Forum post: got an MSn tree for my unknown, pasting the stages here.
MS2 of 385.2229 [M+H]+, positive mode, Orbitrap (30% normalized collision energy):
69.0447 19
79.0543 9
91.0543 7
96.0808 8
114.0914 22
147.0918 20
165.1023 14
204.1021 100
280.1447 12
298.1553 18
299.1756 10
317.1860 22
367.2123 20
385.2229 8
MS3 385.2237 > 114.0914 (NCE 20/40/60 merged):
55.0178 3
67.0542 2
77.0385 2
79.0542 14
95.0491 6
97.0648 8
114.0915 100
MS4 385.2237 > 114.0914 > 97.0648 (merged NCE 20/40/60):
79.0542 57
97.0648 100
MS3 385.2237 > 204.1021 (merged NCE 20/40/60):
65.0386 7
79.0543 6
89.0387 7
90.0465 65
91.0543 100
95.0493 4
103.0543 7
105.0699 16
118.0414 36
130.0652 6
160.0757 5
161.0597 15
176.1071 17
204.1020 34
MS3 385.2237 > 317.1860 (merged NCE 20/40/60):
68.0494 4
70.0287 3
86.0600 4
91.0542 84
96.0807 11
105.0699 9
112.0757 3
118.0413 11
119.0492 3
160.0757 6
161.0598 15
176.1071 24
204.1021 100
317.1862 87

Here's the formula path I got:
C21H29N4O3+ -(C15H17N3O2)-> C6H12NO+ -(H3N)-> C6H9O+
C21H29N4O3+ -(C9H15N3O)-> C12H14NO2+
C21H29N4O3+ -(C3H4N2)-> C18H25N2O3+
{"formula": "C21H28N4O3", "smiles": "O=C(c1ccc(CNC2CC(Cn3cccn3)CC2O)cc1)N1CCOCC1"}
